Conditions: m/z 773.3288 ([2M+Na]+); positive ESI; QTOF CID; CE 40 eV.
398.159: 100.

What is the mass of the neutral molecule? 375.1695
Assigned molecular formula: C21H21N5O2
Determine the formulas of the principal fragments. 398.159 C21H21N5NaO2+
